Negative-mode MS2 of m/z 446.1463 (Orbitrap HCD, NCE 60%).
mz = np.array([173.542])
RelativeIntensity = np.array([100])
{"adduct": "[M+Cl]-", "formula": "C20H24F3N3O3"}
